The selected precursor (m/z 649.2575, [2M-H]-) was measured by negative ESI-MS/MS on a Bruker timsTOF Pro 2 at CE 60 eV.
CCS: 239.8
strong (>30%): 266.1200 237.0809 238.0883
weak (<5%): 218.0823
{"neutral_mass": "325.1326", "formula": "C16H20FNO5", "fragments": "266.1200 C14H17FNO3-, 238.0883 C12H13FNO3-", "smiles": "CCOc1cc(C(=O)N2CC(C)C(F)C2)ccc1OCC(=O)O"}
